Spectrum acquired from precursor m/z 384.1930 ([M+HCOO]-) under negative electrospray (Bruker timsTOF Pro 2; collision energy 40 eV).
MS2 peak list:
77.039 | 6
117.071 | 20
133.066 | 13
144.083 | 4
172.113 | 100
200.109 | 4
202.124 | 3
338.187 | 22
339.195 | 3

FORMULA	C20H25N3O2
GROUPS	nitrile, urea, benzene ring, pyrrolidine
SMILES	N#CC1(CNC(=O)N2CC(c3ccccc3)C3COCCC32)CCC1
